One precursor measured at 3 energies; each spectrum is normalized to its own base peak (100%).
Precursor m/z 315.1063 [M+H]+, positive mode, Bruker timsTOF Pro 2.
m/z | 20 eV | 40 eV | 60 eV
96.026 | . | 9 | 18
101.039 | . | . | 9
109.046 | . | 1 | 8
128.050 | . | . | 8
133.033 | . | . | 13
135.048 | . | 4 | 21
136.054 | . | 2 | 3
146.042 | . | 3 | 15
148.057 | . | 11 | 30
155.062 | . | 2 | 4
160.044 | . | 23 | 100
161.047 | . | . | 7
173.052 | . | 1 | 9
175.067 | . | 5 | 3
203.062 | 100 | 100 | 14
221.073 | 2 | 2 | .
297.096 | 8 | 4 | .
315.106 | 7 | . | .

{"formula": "C16H12F2N4O", "smiles": "Cc1cc(F)ccc1-n1ccc(C(=O)Nc2cccc(F)n2)n1", "name": "1-(4-fluoro-2-methylphenyl)-N-(6-fluoropyridin-2-yl)-1H-pyrazole-3-carboxamide"}
